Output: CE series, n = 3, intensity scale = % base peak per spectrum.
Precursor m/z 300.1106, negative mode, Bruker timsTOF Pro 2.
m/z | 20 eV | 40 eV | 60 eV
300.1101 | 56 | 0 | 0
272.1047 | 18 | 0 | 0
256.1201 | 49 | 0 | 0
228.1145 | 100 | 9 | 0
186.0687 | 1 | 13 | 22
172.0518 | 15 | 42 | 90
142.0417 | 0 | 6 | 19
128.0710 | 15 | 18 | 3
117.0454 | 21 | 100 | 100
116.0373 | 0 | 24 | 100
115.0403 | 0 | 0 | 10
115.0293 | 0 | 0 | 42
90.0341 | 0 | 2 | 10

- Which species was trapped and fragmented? [M-H]-
- Can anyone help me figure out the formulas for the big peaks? 256.1201 C13H14N5O-, 128.0710 C6H10NO2-, 116.0373 C4H6NO3-, 90.0341 C6H4N-
- what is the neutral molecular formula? C14H15N5O3
- Name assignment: 1-[4-(1H-1,2,3,4-tetrazol-1-yl)benzoyl]piperidine-3-carboxylic acid
- Give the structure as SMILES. O=C(O)C1CCCN(C(=O)c2ccc(-n3cnnn3)cc2)C1
